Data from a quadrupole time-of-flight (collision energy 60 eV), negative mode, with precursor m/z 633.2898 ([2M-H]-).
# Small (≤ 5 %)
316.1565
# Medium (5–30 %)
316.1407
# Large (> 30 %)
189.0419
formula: C15H19N5O3
fragments: 316.1407 C15H18N5O3-; 189.0419 C8H5N4O2-
smiles: O=C(NCc1nc(-c2ccco2)n[nH]1)N1C2CCC1CC(O)C2
